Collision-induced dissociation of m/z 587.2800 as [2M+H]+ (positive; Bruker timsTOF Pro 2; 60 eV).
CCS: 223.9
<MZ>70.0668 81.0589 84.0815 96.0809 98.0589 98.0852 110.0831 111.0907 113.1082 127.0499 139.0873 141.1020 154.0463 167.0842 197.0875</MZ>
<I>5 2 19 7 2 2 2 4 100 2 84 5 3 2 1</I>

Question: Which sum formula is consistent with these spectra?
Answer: C12H18F3N3O2
Question: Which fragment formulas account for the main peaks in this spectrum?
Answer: 113.1082 C6H13N2+; 96.0809 C6H10N+; 84.0815 C5H10N+
Question: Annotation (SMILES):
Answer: CC(CC(F)(F)F)NC(=O)N1CCN(C2CC2)C(=O)C1
Question: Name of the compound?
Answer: 4-cyclopropyl-3-oxo-N-(4,4,4-trifluorobutan-2-yl)piperazine-1-carboxamide
